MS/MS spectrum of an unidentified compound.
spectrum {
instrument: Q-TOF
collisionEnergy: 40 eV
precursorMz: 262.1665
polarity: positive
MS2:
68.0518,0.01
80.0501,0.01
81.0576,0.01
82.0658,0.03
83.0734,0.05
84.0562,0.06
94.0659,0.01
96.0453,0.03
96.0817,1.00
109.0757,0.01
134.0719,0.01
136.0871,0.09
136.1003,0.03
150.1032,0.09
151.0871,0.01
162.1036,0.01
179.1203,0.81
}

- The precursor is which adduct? [M+H]+
- Identify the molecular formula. C13H19N5O
- Propose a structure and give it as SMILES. Cc1nc(C2CCCCN2Cc2cc(C)on2)n[nH]1
